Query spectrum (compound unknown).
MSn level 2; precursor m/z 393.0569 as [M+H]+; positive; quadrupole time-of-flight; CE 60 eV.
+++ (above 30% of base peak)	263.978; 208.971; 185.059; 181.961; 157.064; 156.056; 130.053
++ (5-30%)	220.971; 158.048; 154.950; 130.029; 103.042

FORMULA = C16H17BrN4O3
NAME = 1-{[1-(2-bromophenyl)-1H-pyrazol-4-yl]carbamoyl}piperidine-4-carboxylic acid
SMILES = O=C(O)C1CCN(C(=O)Nc2cnn(-c3ccccc3Br)c2)CC1
